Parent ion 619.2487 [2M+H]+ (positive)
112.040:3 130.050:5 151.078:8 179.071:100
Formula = C15H19NO6
Fragments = 179.071 C10H11O3+; 130.050 C5H8NO3+; 112.040 C5H6NO2+
Rdbe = 7
Smiles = O=C(c1cc(OC)c(OC)cc1C)N1CCOC(C(=O)O)C1
Instrument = Bruker timsTOF Pro 2
Collision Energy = 60 eV
Ccs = 230.0
